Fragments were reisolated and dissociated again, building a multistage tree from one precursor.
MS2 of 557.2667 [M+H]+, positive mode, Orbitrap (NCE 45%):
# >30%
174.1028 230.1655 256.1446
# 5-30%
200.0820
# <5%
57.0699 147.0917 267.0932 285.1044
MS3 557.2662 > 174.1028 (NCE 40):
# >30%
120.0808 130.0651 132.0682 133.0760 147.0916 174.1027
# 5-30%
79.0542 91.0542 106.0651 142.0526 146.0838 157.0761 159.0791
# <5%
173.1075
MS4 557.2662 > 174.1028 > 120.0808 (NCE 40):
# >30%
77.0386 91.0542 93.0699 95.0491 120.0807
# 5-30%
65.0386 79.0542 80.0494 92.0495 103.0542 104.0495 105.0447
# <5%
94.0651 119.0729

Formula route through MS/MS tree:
C31H34FN6O3+ -(C21H22FN3O3)-> C10H12N3+ -(C2H2N2)-> C8H10N+
1. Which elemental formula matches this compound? C31H33FN6O3
2. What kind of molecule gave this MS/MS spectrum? Pyrazoles
3. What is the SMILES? c1cc(-n2nc(C(C)(C)C)cc2NC(=O)NCc2cc(F)ccc2Oc2ccc3c(cnn3CCO)c2)ccc1C
4. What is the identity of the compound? Pexmetinib
